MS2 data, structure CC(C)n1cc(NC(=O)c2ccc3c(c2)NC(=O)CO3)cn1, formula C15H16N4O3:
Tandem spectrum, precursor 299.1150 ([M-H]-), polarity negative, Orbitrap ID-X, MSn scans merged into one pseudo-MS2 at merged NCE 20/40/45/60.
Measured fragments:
high (> 30 %) at m/z 93.0346 [C6H5O-], 118.0299 [C7H4NO-], 120.0455 [C7H6NO-], 271.1200 [C14H15N4O2-].
mid (5–30 %) at m/z 41.9984 [CNO-], 50.0035 [C3N-], 90.0349 [C6H4N-], 148.0405 [C8H6NO2-], 299.1146 [C15H15N4O3-].
low (≤ 5 %) at m/z 64.0192, 65.0396 [C5H5-], 119.0377 [C7H5NO-].
